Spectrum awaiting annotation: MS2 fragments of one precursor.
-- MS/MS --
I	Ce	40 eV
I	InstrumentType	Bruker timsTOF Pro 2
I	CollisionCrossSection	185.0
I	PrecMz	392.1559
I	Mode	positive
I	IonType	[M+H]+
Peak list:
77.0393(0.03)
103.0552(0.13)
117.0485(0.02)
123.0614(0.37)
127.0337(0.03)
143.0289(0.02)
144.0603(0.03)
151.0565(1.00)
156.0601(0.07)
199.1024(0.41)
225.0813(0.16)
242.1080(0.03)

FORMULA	C18H22FN5O2S
SMILES	CCc1nsc(N2CCN(C(=O)NC3CCOc4ccc(F)cc43)CC2)n1
NAME	4-(3-ethyl-1,2,4-thiadiazol-5-yl)-N-(6-fluoro-3,4-dihydro-2H-1-benzopyran-4-yl)piperazine-1-carboxamide
